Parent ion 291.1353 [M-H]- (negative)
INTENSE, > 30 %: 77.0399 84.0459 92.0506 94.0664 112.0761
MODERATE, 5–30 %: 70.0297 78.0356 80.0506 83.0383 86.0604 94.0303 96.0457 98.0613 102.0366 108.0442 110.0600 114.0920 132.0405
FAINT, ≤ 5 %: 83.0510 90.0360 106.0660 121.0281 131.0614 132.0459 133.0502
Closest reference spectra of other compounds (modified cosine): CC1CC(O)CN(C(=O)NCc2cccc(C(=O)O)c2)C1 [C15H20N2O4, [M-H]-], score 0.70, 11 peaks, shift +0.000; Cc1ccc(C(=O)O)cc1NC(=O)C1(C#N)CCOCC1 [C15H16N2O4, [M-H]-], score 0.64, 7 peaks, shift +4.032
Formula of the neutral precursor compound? C15H20N2O4
Product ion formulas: 112.0761 C6H10NO-, 110.0600 C6H8NO-, 98.0613 C5H8NO-, 96.0457 C5H6NO-, 94.0664 C6H8N-, 92.0506 C6H6N-, 84.0459 C4H6NO-, 77.0399 C6H5-
Functional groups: carboxylic acid; alcohol; urea; benzene ring; piperidine
Candidate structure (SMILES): CC1C(O)CCCN1C(=O)NCc1cccc(C(=O)O)c1
MS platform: Bruker timsTOF Pro 2
Which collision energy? 60 eV
Collision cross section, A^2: 168.0
